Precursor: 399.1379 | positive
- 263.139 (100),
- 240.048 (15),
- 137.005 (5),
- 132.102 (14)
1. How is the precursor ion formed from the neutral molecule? [M+H]+
2. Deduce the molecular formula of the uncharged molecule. C21H22N2O4S
3. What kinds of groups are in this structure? amide, alcohol, benzene ring, pyrrolidine
4. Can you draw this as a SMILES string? O=C(C(c1ccccc1)n1sc2ccccc2c1=O)N1CC(CO)C(CO)C1
5. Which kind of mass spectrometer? Orbitrap ID-X
6. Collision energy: 20% (normalized)
